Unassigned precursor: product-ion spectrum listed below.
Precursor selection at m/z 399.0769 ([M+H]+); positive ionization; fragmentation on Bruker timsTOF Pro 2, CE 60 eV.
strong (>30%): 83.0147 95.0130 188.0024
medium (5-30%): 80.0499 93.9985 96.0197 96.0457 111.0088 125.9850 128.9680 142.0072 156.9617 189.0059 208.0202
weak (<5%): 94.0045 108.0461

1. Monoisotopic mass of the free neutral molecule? 398.0703
2. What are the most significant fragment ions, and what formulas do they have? 188.0024 C6H6NO4S+; 108.0461 C6H6NO+; 95.0130 C5H3O2+
3. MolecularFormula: C17H19ClN2O5S
4. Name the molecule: N-[5-chloro-2-(cyclobutylmethoxy)phenyl]-5-(methylsulfamoyl)furan-3-carboxamide
5. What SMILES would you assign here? CNS(=O)(=O)c1cc(C(=O)Nc2cc(Cl)ccc2OCC2CCC2)co1
